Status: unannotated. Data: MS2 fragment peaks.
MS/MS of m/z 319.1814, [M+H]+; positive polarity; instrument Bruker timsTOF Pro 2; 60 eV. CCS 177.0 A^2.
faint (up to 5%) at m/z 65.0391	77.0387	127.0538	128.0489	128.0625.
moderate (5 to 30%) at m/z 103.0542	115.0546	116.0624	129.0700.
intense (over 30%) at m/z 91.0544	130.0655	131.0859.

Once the [M+H]+ adduct is accounted for, M = 319.1814 - 1.0073 = 318.1741 Da.
Within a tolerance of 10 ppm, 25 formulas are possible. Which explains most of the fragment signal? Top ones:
C18H23FN2O2 -0.7 ppm, 99%
C19H27O2P -2.3 ppm, 70%
C21H22N2O +2.9 ppm, 99%
C14H19FN8 +7.7 ppm, 99%
C18H26N2OS -7.7 ppm, 99%
Fragment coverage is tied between C21H22N2O and C14H19FN8; the assignment is C21H22N2O (+2.9 ppm, RDBE 12).
Major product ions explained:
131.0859 C10H11+, loss of C11H12N2O
130.0655 C9H8N+, loss of C12H15NO; indolylmethyl (quinolinium)
129.0700 C10H9+, loss of C11H14N2O
116.0624 C9H8+, loss of C12H15N2O
115.0546 C9H7+, loss of C12H16N2O
103.0542 C8H7+, loss of C13H16N2O
91.0544 C7H7+, loss of C14H16N2O; benzyl/tropylium
77.0387 C6H5+, loss of C15H18N2O; phenyl
Confirmed: O=C(CCc1c[nH]c2ccccc12)NC1CCCc2ccccc21 (C21H22N2O).
